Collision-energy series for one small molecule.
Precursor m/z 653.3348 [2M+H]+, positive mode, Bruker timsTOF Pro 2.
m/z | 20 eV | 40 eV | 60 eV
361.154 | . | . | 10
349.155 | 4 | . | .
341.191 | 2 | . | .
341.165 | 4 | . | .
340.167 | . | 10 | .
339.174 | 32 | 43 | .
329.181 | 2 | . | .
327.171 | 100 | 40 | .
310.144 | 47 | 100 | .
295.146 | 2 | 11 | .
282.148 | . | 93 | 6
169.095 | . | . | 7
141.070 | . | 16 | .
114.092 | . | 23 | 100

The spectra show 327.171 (C19H23N2O3+) as the strongest signal at low energy, with 114.092 (C6H12NO+) taking its place at high energy.
fragments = 327.171 C19H23N2O3+, 310.144 C19H20NO3+, 282.148 C18H20NO2+, 141.070 C11H9+, 114.092 C6H12NO+
formula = C19H22N2O3
smiles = COCC1(C(N)=O)CCCN1C(=O)Cc1cccc2ccccc12
name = 2-(methoxymethyl)-1-[2-(naphthalen-1-yl)acetyl]pyrrolidine-2-carboxamide
